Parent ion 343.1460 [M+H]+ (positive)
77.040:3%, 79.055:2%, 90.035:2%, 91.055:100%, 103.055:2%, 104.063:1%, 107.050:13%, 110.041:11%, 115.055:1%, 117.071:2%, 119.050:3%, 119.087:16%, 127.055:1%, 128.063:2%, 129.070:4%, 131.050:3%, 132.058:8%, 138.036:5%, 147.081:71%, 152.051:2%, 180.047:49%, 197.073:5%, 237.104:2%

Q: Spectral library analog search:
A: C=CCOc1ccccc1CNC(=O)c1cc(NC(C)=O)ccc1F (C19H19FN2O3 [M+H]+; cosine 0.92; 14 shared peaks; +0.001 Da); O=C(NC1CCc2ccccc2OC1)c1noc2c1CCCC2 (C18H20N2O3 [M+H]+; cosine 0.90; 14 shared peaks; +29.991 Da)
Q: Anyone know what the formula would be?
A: C19H19FN2O3
Q: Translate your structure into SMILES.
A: C=CCOc1ccccc1CNC(=O)c1ccc(F)c(NC(C)=O)c1
Q: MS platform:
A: Bruker timsTOF Pro 2
Q: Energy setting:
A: stepped 20/40/60 eV
Q: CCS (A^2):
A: 255.4
